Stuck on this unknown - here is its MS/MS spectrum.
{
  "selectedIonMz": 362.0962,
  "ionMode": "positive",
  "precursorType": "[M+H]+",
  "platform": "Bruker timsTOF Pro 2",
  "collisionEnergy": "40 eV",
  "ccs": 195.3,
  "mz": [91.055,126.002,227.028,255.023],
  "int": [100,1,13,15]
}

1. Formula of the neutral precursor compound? C20H15N3O2S
2. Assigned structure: O=C(NCc1ccccc1)c1cccc(Oc2ncnc3sccc23)c1
3. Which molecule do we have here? N-benzyl-3-{thieno[2,3-d]pyrimidin-4-yloxy}benzamide
